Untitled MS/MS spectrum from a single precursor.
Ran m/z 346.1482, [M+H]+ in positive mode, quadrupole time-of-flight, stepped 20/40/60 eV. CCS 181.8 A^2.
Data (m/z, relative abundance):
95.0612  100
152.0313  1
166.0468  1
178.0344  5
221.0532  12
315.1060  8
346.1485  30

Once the [M+H]+ adduct is accounted for, M = 346.1482 - 1.0073 = 345.1409 Da.
Formula: C17H17F2N5O, +2.3 ppm, RDBE 11 (one of 55 candidates at 10 ppm).
Peak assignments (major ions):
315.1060 C16H13F2N4O+, loss of methylamine (CH5N)
221.0532 C11H7F2N2O+, loss of C6H11N3
178.0344 C9H4F2N2+, loss of C8H14N3O
Bond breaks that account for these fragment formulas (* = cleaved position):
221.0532 *C(=O)c1cc(C)n(-c2ccc(F)cc2F)n1
178.0344 *c1cc(*)n(-c2ccc(F)cc2F)n1
Solution: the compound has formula C17H17F2N5O and SMILES Cc1cc(C(=O)N(C)Cc2nccn2C)nn1-c1ccc(F)cc1F.
